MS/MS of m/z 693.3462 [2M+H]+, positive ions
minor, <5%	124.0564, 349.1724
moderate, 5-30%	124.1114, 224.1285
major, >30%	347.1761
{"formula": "C19H23FN2O3", "smiles": "O=C(C1CC(=O)N(c2ccc(F)cc2)C1)N1CCC(C2(O)CC2)CC1", "instrument": "Bruker timsTOF Pro 2", "collision_energy": "40 eV", "ccs": "260.0"}
